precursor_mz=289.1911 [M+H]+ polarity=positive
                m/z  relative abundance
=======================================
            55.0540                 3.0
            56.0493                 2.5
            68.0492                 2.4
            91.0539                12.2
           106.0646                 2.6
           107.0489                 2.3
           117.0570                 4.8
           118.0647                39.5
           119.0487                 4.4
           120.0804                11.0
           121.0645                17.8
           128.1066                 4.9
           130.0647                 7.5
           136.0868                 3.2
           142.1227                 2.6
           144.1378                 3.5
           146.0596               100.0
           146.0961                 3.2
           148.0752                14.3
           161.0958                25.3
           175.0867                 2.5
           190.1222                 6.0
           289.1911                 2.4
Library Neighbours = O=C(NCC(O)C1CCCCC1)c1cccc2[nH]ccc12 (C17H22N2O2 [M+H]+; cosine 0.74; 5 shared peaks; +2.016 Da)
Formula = C17H24N2O2
Smiles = CCCC1(CO)CCN(C(=O)c2cccnc2C2CC2)C1
Name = [1-(2-cyclopropylpyridine-3-carbonyl)-3-propylpyrrolidin-3-yl]methanol
Instrument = Orbitrap ID-X
Collision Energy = NCE 45
